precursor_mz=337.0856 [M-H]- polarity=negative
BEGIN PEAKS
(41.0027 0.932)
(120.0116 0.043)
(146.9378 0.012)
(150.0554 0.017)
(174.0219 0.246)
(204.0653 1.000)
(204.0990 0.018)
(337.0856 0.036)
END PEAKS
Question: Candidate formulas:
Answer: C8H21ClF2N6S2 (+0.9 ppm), C10H18F4N2O4S (+1.6 ppm), C15H18N2O5S (-2.3 ppm), C13H17F3N2O3S (+5.0 ppm); 47 CHNOPSFCl formulas within 5 ppm
Question: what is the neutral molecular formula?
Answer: C15H18N2O5S
Question: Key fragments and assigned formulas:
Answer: 204.0653 C11H10NO3-; 174.0219 C6H8NO3S-; 120.0116 C3H6NO2S-; 41.0027 C2HO-
Question: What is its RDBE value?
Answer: 8
Question: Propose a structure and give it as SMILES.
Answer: COC(=O)c1ccc(NC(=O)C2CN(S(=O)(=O)C3CC3)C2)cc1
Question: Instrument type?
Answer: Orbitrap ID-X
Question: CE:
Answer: NCE 30%
